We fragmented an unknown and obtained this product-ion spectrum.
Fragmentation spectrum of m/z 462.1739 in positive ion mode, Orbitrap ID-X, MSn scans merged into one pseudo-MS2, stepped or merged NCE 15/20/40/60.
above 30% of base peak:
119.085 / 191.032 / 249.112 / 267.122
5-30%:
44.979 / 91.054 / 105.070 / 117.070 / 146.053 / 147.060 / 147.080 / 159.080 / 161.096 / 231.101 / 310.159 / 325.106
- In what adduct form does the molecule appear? [M+NH4]+
- Deduce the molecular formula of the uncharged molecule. C24H25FO5S
- Identify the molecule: Canagliflozin
- Structural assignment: Cc1ccc(C2OC(CO)C(O)C(O)C2O)cc1Cc1ccc(-c2ccc(F)cc2)s1
